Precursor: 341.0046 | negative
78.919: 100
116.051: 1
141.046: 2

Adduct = [M-H]-
Formula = C15H11BrN4O
Fragments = 78.919 Br-
Groups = amide; benzene ring; aryl bromide
Smiles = O=C(Nc1ccccc1Br)c1cccc(-n2ccnn2)c1
Instrument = Bruker timsTOF Pro 2
Collision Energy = 60 eV
Ccs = 168.5
